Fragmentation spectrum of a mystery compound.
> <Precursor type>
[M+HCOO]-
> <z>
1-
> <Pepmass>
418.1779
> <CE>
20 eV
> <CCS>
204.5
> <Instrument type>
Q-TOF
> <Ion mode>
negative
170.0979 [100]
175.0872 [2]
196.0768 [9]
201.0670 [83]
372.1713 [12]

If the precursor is [M+HCOO]-, then M = 418.1779 - 44.9982 = 373.1797 Da.
Taking C23H23N3O2 from the 69 candidates at 10 ppm (+1.8 ppm error, RDBE 14).
Assigned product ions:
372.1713 C23H22N3O2-, loss of formic acid from the adduct (CH2O2)
201.0670 C11H9N2O2-, loss of C13H15NO2
196.0768 C13H10NO-, loss of C11H14N2O3
170.0979 C12H12N-, loss of C12H12N2O4
Formula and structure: C23H23N3O2; Cc1nc2ccccc2c(C)c1CC(=O)N1Cc2ccccc2CC1C(N)=O
